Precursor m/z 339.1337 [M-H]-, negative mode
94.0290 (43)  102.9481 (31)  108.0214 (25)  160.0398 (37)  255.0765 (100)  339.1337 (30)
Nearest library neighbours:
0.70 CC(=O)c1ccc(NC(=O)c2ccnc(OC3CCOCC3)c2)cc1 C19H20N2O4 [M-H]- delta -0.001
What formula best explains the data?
C19H20N2O4
Annotated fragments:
255.0765 C14H11N2O3-; 160.0398 C9H6NO2-; 108.0214 C6H4O2-
Anyone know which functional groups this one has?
amide, lactam, methoxy, benzene ring
What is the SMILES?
COc1ccc(OCC(=O)Nc2ccc(N3CCCC3=O)cc2)cc1
Instrument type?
Orbitrap ID-X
Energy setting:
45% (normalized)
